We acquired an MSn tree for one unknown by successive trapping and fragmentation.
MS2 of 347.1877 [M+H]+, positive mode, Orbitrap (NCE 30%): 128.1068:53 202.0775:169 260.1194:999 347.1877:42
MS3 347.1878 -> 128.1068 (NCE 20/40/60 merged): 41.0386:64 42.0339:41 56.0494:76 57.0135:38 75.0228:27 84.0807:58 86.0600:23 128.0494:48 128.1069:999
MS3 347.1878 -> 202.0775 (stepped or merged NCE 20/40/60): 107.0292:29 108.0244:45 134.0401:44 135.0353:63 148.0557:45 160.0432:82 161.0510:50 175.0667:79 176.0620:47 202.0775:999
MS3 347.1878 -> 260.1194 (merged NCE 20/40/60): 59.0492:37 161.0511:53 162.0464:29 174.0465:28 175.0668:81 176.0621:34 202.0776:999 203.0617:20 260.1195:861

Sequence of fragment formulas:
C18H24FN4O2+ -(C11H10FN3O)-> C7H14NO+
C18H24FN4O2+ -(C7H15NO2)-> C11H9FN3+
C18H24FN4O2+ -(C4H9NO)-> C14H15FN3O+
Formula: C18H23FN4O2
Smiles: Cc1nc2cc(F)cc(C(=O)NC(C)CN3CCOCC3)c2nc1C
